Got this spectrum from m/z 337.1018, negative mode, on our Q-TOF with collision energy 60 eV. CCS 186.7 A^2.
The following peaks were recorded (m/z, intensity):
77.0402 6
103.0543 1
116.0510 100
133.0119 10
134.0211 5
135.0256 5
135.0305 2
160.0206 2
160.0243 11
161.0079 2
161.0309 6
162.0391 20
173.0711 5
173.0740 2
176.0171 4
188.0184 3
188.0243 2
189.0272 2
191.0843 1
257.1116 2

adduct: [M-H]-
formula: C19H18N2O2S
smiles: Cc1ccccc1CNC(=O)Cn1cc(-c2ccccc2)sc1=O
